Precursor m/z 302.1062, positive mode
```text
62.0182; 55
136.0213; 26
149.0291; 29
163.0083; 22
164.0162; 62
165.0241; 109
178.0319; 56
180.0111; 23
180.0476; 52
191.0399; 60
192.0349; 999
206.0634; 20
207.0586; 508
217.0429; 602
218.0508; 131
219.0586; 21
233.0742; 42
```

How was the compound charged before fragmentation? [M+H]+. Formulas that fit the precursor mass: C11H13F2N5O3 (+0.9 ppm), C13H17ClFN3O2 (-1.4 ppm), C11H21F2NO2S2 (+2.5 ppm), C14H15N5OS (-2.7 ppm); 17 CHNOPSFCl formulas within 5 ppm. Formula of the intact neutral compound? C14H15N5OS. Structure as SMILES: COc1ccc(C)c2sc(N3CC(n4nccn4)C3)nc12. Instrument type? Orbitrap ID-X. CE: NCE 60%.
